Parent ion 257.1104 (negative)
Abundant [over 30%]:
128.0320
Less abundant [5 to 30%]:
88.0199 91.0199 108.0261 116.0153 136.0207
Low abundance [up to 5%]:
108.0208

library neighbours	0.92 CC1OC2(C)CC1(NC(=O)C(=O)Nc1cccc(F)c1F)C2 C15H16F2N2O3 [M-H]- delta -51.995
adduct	[M-H]-
neutral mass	258.1180
candidate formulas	C12H16F2N2O2 (-1.2 ppm), C13H20FO2P (-3.2 ppm), C15H18N2S (-5.4 ppm), C18H14N2 (+7.7 ppm), C11H21ClF2O2 (-8.3 ppm); 15 CHNOPSFCl formulas within 10 ppm
formula	C12H16F2N2O2
fragments	136.0207 C7H3FNO-, 128.0320 C6H4F2N-
smiles	CC(C)(CO)NCC(=O)Nc1ccc(F)cc1F
instrument	Bruker timsTOF Pro 2
collision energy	40 eV
ccs	156.6
